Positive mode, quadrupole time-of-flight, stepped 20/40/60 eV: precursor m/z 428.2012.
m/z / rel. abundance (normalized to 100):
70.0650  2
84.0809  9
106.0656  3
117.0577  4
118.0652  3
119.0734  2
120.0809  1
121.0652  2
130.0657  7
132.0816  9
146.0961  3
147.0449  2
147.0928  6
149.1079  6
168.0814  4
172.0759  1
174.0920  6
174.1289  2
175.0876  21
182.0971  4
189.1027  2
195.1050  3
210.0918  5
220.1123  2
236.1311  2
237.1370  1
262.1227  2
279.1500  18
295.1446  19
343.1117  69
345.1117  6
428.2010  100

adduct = [M+H]+
neutral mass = 427.1930
precursor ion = C23H30N3O3S+
fragments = 343.1117 C18H19N2O3S+, 279.1500 C18H19N2O+, 175.0876 C10H11N2O+
neutral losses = C5H11N (piperidine) to 343.1117
diagnostic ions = 84.0809 = tetrahydropyridinium (piperidine type)
formula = C23H29N3O3S
rdbe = 11
groups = amide; sulfonamide; benzene ring; pyridine; piperidine; pyrrolidine
smiles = c1(S(=O)(=O)N2CCCCC2)ccc(CCC(=O)N2CCCC2c2cccnc2)cc1
name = 3-[4-(piperidine-1-sulfonyl)phenyl]-1-[2-(pyridin-3-yl)pyrrolidin-1-yl]propan-1-one
